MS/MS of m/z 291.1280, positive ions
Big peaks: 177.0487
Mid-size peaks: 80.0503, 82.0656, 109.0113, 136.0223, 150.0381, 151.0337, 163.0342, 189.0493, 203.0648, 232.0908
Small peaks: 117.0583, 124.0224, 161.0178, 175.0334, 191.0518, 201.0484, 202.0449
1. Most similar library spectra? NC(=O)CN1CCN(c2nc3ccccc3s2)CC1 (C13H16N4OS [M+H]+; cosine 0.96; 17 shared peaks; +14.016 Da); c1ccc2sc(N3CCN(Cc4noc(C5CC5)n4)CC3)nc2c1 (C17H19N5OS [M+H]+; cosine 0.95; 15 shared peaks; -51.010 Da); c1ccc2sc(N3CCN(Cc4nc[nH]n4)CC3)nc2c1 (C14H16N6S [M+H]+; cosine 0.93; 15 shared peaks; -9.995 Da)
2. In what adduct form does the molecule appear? [M+H]+
3. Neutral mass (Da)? 290.1201
4. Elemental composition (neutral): C14H18N4OS
5. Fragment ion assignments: 203.0648 C11H11N2S+; 177.0487 C9H9N2S+; 151.0337 C7H7N2S+; 82.0656 C5H8N+; 80.0503 C5H6N+
6. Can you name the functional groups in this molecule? amide; tertiary amine; benzene ring; piperazine; thiazole
7. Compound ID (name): 2-[4-(1,3-benzothiazol-2-yl)piperazin-1-yl]-N-methylacetamide
8. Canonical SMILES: CNC(=O)CN1CCN(c2nc3ccccc3s2)CC1
9. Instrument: Bruker timsTOF Pro 2
10. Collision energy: 40 eV
11. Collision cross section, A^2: 166.9
